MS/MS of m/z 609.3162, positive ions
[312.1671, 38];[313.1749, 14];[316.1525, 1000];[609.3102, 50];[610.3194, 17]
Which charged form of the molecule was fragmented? [2M+Na]+. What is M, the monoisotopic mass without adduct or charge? 293.1627. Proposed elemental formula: C16H23NO4. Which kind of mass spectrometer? Bruker timsTOF Pro 2. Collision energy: 20 eV. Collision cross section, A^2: 251.5.
